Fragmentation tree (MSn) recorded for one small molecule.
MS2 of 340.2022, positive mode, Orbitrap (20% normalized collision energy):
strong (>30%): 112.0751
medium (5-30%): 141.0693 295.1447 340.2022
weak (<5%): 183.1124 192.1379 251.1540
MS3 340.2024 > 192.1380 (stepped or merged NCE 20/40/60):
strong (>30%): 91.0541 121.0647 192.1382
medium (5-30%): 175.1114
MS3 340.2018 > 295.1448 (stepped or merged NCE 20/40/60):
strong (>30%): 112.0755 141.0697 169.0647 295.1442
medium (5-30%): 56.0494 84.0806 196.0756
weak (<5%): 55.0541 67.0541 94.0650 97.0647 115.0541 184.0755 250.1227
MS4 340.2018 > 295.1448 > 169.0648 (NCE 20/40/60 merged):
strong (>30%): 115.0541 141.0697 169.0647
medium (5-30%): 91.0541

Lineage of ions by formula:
C20H26N3O2+ -(C2H7N)-> C18H19N2O2+ -(C6H10N2O)-> C12H9O+
Adduct	[M+H]+
Formula	C20H25N3O2
Smiles	CN(C)C(=O)N1CCC(C(=O)NCc2cccc3ccccc23)CC1
